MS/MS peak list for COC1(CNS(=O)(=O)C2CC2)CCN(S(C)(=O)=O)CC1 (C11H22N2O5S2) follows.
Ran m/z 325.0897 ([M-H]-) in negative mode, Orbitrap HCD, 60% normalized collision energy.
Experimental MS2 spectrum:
- 247.1118;21 = C10H19N2O3S-
- 215.0857;42 = C9H15N2O2S-
- 186.0588;13 = C8H12NO2S-
- 175.0543;8 = C6H11N2O2S-
- 120.0122;66 = C3H6NO2S-
- 105.0013;51 = C3H5O2S-
- 93.9964;100 = CH4NO2S-
- 79.9808;14 = H2NO2S-
- 78.9856;51 = CH3O2S-
- 78.9729;13 = HNO2S-
- 64.9698;6 = HO2S-
- 63.9621;45 = O2S-
